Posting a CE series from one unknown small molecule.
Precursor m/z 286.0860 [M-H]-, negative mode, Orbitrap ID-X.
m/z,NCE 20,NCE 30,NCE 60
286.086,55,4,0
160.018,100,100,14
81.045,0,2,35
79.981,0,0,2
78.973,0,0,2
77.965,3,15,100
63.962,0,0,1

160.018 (C4H6N3O2S-) dominates at low energy and 77.965 (NO2S-) at high energy.
FRAGMENTS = 160.018 C4H6N3O2S-; 81.045 C4H5N2-; 77.965 NO2S-
FORMULA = C11H17N3O4S
SMILES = Cn1cc(S(=O)(=O)NCC2(C(=O)O)CCCC2)cn1
